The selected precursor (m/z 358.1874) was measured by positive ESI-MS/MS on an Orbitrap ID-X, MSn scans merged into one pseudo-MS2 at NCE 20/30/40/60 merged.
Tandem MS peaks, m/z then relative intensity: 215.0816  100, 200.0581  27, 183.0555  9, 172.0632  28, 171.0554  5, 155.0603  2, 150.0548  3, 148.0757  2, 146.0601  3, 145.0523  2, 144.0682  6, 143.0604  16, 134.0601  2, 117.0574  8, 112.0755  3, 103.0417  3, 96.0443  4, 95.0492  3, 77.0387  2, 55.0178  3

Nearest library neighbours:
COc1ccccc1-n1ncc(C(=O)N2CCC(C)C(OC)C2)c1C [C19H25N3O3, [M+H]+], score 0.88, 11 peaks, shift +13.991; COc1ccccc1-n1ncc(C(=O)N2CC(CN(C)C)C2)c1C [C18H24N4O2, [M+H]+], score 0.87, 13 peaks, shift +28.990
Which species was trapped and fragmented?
[M+H]+
Neutral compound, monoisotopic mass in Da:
357.1801
Provide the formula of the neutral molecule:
C18H23N5O3
Write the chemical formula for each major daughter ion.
215.0816 C12H11N2O2+; 200.0581 C11H8N2O2+; 172.0632 C10H8N2O+
Class-specific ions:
77.0387 = phenyl
Deduced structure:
COc1ccccc1-n1ncc(C(=O)N2CCN(CC(N)=O)CC2)c1C
Compound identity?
2-{4-[1-(2-methoxyphenyl)-5-methyl-1H-pyrazole-4-carbonyl]piperazin-1-yl}acetamide
